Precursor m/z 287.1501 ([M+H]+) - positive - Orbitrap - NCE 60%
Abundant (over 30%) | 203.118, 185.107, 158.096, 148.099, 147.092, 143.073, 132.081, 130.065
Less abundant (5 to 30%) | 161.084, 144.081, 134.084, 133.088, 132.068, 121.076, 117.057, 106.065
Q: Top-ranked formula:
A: C15H18N4O2
Q: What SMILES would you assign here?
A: Cc1noc(C(C)Nc2ccc3c(c2)CCCC(=O)N3)n1
